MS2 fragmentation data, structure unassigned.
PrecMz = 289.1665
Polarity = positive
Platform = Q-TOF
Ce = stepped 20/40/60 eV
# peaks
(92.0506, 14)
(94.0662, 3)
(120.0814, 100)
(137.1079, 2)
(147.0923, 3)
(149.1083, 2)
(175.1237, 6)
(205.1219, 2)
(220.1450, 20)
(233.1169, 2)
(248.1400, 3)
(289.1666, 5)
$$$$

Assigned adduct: [M+H]+. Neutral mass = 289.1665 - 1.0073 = 288.1592 Da.
Considering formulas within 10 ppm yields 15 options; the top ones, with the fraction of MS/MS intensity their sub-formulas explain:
C8H20N10S -0.3 ppm, 79%
C12H21FN4O3 -1.9 ppm, 79%
C15H20N4O2 +2.1 ppm, 100%
C10H21ClN8 +5.0 ppm, 94%
C8H17FN10O +7.4 ppm, 100%
Equal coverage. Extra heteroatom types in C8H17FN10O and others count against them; C15H20N4O2 stands (+2.1 ppm, RDBE 8).
Going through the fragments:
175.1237 C11H15N2+, loss of C4H6N2O2
120.0814 C8H10N+, loss of C7H11N3O2
94.0662 C6H8N+, loss of C9H13N3O2
92.0506 C6H6N+, loss of C9H15N3O2
Parts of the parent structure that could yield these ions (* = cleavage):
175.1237 *C1CN(C(C)c2cc(C)ccn2)C1
120.0814 *C(C)c1cc(C)ccn1
94.0662 *c1cc(C)ccn1
92.0506 *c1cc(C)ccn1
The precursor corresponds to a C15H20N4O2 species with structure Cc1ccnc(C(C)N2CC(OCc3nc(C)no3)C2)c1.
